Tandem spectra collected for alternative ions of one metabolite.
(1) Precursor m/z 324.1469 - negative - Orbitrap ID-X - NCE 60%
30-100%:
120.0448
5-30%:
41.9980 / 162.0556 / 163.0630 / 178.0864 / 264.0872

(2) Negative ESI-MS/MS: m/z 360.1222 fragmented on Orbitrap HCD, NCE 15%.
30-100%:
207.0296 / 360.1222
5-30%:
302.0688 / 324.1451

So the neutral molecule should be 325.1542 from 324.1469 as [M-H]-, 325.1528 from 360.1222 as [M+Cl]-.
{"formula": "C17H19N5O2", "fragments": "from the [M+Cl]- precursor, 324.1451 C17H18N5O2-", "name": "3-({IMIDAZO[1,2-A]PYRAZIN-3-YL}AMINO)-N-[(3-METHOXYPHENYL)METHYL]PROPANAMIDE", "smiles": "COc1cccc(CNC(=O)CCNc2cnc3cnccn23)c1"}
